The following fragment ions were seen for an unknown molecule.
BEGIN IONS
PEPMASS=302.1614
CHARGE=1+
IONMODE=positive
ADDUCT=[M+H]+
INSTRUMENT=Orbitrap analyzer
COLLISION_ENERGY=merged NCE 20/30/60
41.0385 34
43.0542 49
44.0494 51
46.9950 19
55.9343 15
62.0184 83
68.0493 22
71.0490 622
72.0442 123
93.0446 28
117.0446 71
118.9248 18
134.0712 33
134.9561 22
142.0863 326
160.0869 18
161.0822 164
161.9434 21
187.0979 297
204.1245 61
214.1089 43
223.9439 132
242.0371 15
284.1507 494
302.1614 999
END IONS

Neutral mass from [M+H]+: 302.1614 - 1.0073 = 301.1541 Da.
Considering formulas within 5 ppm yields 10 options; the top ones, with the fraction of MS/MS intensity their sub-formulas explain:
C15H19N5O2 +0.8 ppm, 88%
C15H27NOS2 +2.4 ppm, 54%
C12H20FN5O3 -3.0 ppm, 65%
Fragment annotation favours C15H19N5O2, with a +0.8 ppm error and RDBE of 9.
So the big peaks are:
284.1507 C15H18N5O+, loss of water (H2O)
204.1245 C10H14N5+, loss of C5H6O2
187.0979 C10H11N4+, loss of C5H9NO2
161.0822 C8H9N4+, loss of C7H11NO2
142.0863 C7H12NO2+, loss of C8H8N4
72.0442 C3H6NO+, loss of C12H14N4O
71.0490 C4H7O+, loss of C11H13N5O
44.0494 C2H6N+, loss of C13H14N4O2
43.0542 C3H7+, loss of C12H13N5O2
Hence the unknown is O=C(NCCNc1cc(-n2cccc2)ncn1)C1CCCO1, corresponding to C15H19N5O2.
